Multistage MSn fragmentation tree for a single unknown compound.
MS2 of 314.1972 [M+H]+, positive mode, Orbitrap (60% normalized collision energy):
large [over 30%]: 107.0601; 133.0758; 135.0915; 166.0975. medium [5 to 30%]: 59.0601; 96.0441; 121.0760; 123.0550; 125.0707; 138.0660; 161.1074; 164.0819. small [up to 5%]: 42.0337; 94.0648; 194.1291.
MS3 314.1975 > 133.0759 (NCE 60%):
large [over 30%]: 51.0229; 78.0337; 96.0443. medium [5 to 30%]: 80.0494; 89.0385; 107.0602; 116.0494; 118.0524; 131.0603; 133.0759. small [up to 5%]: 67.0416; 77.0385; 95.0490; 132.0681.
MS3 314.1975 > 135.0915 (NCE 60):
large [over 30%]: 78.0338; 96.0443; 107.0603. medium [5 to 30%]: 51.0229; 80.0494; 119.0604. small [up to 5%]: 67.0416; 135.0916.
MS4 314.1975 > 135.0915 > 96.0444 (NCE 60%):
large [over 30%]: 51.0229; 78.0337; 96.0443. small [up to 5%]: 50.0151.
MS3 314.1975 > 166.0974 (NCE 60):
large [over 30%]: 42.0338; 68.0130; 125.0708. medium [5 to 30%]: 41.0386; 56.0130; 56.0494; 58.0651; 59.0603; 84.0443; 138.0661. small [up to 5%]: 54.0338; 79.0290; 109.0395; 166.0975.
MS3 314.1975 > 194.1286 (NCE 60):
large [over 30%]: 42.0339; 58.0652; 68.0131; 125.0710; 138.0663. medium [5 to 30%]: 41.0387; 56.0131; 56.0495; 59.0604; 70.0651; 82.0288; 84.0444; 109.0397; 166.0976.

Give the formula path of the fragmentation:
C17H24N5O+ -(C9H15N3O)-> C8H9N2+
C17H24N5O+ -(C9H13N3O)-> C8H11N2+
C17H24N5O+ -(C9H12N2)-> C8H12N3O+
C17H24N5O+ -(C7H8N2)-> C10H16N3O+
FORMULA: C17H23N5O
SMILES: CCOc1cc(N2CCCN(c3ccccn3)CC2)nc(C)n1
